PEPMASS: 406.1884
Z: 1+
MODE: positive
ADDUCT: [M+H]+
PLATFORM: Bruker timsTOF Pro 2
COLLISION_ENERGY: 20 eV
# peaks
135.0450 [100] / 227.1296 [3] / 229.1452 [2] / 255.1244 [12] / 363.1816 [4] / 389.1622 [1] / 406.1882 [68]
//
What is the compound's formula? C22H23N5O3. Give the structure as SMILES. O=C(NCc1ccc2c(c1)OCO2)N1CCCC(c2n[nH]c(-c3ccccc3)n2)C1.
